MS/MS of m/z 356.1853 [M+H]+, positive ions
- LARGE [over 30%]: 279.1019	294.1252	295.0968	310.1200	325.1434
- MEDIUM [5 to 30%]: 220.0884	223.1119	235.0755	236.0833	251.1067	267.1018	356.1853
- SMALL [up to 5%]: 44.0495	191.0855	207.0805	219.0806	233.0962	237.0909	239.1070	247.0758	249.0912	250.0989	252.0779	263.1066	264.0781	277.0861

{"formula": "C21H25NO4", "precursor_ion": "C21H26NO4+", "rdbe": "10", "class": "Alkaloids and derivatives / Aporphines", "name": "Glaucine", "smiles": "COc1cc2c(cc1OC)-c1c(OC)c(OC)cc3c1C(C2)N(C)CC3", "reported_from": "Glaucium flavum, Berberis integerrima, Berberis nummularia, Liriodendron tulipifera and 43 more", "instrument": "Orbitrap ID-X", "collision_energy": "NCE 20/30/60 merged"}
